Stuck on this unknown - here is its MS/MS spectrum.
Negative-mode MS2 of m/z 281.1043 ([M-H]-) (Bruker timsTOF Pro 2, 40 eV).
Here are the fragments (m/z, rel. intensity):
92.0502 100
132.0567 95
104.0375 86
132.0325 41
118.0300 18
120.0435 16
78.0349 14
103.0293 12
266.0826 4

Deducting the [M-H]- adduct from the precursor gives 281.1043 + 1.0073 = 282.1116 Da.
Note: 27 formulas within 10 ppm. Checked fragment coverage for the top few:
C15H14N4O2 -0.4 ppm, 100%
C10H15ClN8 +2.7 ppm, 99%
C12H15FN4O3 -4.4 ppm, 100%
C8H11FN10O +5.1 ppm, 99%
Result: C15H14N4O2 (-0.4 ppm, RDBE 11). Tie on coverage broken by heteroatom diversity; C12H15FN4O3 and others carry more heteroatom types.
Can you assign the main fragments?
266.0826 C14H10N4O2-, loss of a methyl radical (CH3)
132.0567 C7H6N3-, loss of C8H7NO2
132.0325 C7H4N2O-, loss of C8H9N2O
92.0502 C6H6N-, loss of C9H7N3O2
78.0349 C5H4N-, loss of C10H9N3O2
What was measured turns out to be COc1cccc(-c2noc(NCc3ccncc3)n2)c1, i.e. C15H14N4O2.
